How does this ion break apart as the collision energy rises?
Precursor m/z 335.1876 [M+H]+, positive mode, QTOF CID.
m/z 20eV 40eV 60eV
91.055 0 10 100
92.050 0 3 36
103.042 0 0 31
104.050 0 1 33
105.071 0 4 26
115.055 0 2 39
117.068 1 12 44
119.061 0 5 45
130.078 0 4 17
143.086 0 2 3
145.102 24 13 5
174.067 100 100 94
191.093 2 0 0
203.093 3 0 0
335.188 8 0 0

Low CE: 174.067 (C9H8N3O+) most intense. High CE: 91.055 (C7H7+) most intense.
1. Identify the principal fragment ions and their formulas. 174.067 C9H8N3O+; 145.102 C11H13+; 130.078 C10H10+; 115.055 C9H7+; 105.071 C8H9+; 92.050 C6H6N+; 91.055 C7H7+
2. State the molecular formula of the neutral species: C20H22N4O
3. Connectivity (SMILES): Cn1ncc(C(=O)NCC2(Cc3ccccc3)CC2)c1-n1cccc1
